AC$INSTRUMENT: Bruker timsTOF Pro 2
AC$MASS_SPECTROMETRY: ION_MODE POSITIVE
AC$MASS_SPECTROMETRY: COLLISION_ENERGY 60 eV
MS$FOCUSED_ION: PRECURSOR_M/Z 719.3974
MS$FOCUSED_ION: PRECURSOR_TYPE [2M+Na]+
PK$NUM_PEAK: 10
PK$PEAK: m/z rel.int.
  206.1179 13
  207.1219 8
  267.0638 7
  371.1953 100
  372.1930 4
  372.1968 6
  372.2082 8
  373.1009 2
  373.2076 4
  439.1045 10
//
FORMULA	C19H28N2O4
FRAGMENTS	371.1953 C19H28N2NaO4+, 206.1179 C12H16NO2+
NAME	methyl 4-[({1-[(4-hydroxycyclohexyl)carbamoyl]-1-methylethyl}amino)methyl]benzoate
SMILES	COC(=O)c1ccc(CNC(C)(C)C(=O)NC2CCC(O)CC2)cc1
